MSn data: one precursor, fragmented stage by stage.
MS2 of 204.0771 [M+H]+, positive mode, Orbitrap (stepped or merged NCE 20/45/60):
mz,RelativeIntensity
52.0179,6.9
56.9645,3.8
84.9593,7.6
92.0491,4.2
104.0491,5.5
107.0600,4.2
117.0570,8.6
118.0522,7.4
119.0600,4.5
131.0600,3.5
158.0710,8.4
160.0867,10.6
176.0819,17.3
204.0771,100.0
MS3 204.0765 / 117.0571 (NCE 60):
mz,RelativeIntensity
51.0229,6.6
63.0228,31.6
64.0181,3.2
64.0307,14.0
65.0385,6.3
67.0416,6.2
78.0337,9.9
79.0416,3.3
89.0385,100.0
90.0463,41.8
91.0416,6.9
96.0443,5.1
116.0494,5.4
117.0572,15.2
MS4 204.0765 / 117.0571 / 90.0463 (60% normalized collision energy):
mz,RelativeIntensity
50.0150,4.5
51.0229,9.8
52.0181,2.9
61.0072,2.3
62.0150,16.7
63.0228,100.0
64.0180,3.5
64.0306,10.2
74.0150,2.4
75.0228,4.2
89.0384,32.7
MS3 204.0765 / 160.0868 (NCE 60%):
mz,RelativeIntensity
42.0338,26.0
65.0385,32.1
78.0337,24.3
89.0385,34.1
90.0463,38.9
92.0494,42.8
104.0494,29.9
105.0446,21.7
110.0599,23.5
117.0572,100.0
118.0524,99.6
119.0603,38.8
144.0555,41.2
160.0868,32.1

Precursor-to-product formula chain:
C10H10N3O2+, minus CO2 gives C9H10N3+
Q: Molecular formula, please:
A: C10H9N3O2
Q: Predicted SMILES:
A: Cn1cc(-c2cncc(C(=O)O)c2)cn1
